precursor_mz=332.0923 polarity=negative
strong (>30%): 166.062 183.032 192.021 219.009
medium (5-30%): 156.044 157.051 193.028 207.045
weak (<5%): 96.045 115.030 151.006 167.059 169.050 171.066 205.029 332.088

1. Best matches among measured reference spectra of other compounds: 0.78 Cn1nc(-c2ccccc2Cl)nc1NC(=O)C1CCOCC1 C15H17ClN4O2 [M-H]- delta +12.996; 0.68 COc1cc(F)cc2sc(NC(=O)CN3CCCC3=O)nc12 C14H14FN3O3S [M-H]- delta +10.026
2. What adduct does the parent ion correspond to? [M-H]-
3. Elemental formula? C15H16ClN5O2
4. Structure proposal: N1(C)C(=O)CCC1C(=O)Nc1nc(-c2ccccc2Cl)nn1C
5. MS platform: Bruker timsTOF Pro 2
6. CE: 60 eV
7. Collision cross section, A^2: 183.2
